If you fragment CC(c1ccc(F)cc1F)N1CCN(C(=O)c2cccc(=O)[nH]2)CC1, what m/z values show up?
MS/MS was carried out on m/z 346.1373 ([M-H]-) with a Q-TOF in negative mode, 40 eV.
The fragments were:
(93.016 13%) (94.030 100%) [C5H4NO-] (113.020 20%) [C6H3F2-] (148.027 5%) [C7H4N2O2-]
(150.056 8%) [C8H8NO2-] (159.055 9%) [C9H7N2O-] (162.042 6%) [C8H6N2O2-] (163.050 13%) [C8H7N2O2-]
(204.076 5%) [C10H10N3O2-] (227.062 4%) (232.108 4%) [C12H14N3O2-] (346.139 12%)
CCS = 187.4
